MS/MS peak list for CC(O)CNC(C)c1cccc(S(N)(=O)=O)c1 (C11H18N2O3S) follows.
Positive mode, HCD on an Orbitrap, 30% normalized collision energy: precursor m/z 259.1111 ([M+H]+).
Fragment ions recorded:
HIGH (30-100%)	184.043 [C8H10NO2S+], 76.075 [C3H10NO+], 58.065 [C3H8N+]
MID (5-30%)	167.016 [C8H7O2S+], 103.054 [C8H7+], 120.081 [C8H10N+], 105.070 [C8H9+], 121.065
LOW (0-5%)	104.062 [C8H8+], 111.026
